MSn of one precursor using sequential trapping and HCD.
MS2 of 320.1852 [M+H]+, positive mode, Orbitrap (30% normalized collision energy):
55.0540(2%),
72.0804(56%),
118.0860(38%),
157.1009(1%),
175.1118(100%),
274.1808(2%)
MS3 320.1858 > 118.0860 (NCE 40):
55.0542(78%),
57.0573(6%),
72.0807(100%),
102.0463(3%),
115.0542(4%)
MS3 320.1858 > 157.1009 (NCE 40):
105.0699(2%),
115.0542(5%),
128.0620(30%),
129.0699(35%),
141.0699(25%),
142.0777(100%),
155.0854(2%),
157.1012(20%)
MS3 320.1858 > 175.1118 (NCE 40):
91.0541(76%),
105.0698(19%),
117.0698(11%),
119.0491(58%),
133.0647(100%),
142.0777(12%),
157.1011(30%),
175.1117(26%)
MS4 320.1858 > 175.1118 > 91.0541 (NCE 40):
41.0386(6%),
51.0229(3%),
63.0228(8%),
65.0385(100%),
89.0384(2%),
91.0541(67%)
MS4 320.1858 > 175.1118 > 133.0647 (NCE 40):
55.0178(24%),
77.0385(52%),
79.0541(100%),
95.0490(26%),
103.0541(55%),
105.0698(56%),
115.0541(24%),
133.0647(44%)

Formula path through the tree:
C18H26NO4+ -(C13H14O2)-> C5H12NO2+
C18H26NO4+ -(C6H13NO4)-> C12H13+
C18H26NO4+ -(C6H11NO3)-> C12H15O+ -(C5H8O)-> C7H7+
C18H26NO4+ -(C6H11NO3)-> C12H15O+ -(C3H6)-> C9H9O+
1. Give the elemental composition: C18H25NO4
2. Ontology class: Carboxylic acids and derivatives
3. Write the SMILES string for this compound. CC(C)C(NC(=O)Cc1ccc2c(c1)CCC(C)(C)O2)C(=O)O
